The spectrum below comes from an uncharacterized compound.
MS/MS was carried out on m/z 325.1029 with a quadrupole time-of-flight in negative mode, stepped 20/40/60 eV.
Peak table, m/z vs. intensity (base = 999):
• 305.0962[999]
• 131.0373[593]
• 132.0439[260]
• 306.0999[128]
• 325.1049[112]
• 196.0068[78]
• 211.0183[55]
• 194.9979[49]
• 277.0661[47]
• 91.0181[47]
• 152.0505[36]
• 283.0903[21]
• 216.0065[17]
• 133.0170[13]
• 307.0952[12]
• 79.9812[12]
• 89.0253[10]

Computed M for [M-H]-: 325.1029 + 1.0073 = 326.1102
65 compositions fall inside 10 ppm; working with C15H19FN2O3S (+0.4 ppm; RDBE 7).
With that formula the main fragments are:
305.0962 C15H17N2O3S-, loss of hydrogen fluoride (FH)
277.0661 C13H13N2O3S-, loss of C2H5F
211.0183 C8H7N2O3S-, loss of C7H11F
196.0068 C8H6NO3S-, loss of C7H12FN
194.9979 C8H5NO3S-, loss of C7H13FN
131.0373 C8H5NO-, loss of C7H13FNO2S
Bond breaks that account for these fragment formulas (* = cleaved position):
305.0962 *c1ccc(S(=O)(=O)NC2CC2C2CCC2)cc1NC(C)=O
211.0183 *NS(=O)(=O)c1ccc(*)c(NC(C)=O)c1
196.0068 *c1ccc(S(*)(=O)=O)cc1NC(C)=O
194.9979 *c1ccc(S(*)(=O)=O)cc1NC(C)=O
Name: rac-N-(5-{[(1R,2S)-2-cyclobutylcyclopropyl]sulfamoyl}-2-fluorophenyl)acetamide; Formula: C15H19FN2O3S; SMILES: CC(=O)Nc1cc(S(=O)(=O)NC2CC2C2CCC2)ccc1F
